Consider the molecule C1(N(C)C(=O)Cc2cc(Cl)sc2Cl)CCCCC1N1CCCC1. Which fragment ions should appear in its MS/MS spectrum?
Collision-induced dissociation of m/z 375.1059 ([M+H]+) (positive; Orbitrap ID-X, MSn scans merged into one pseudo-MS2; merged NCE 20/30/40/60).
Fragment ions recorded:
<peaks>
  pk 44.0495 3
  pk 58.0287 17
  pk 70.0651 6
  pk 79.0542 10
  pk 81.0699 39
  pk 112.1121 62
  pk 130.9718 15
  pk 164.9329 39
  pk 223.9700 29
  pk 304.0326 100
  pk 375.1064 29
</peaks>
